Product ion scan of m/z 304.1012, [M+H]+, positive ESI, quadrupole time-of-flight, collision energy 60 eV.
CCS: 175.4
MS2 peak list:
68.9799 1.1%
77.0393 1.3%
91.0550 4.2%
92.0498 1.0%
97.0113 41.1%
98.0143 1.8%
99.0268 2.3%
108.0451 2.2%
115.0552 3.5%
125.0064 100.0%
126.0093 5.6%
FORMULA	C16H17NO3S
SMILES	Cc1cscc1C(=O)Nc1ccc(C(C)(C)C(=O)O)cc1
NAME	2-methyl-2-[4-(4-methylthiophene-3-amido)phenyl]propanoic acid
